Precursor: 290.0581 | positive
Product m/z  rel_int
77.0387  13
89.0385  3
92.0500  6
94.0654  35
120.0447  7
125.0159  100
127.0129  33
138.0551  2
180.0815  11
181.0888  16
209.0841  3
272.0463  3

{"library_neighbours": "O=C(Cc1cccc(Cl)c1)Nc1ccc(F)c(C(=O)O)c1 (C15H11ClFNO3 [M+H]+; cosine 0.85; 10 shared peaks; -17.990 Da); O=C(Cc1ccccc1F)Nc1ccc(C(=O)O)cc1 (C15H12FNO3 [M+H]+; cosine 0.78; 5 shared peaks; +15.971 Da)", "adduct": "[M+H]+", "formula": "C15H12ClNO3", "fragments": "181.0888 C13H11N+; 125.0159 C7H6Cl+; 94.0654 C6H8N+", "smiles": "O=C(Cc1ccccc1Cl)Nc1cccc(C(=O)O)c1", "instrument": "Bruker timsTOF Pro 2", "collision_energy": "40 eV", "ccs": "165.9"}
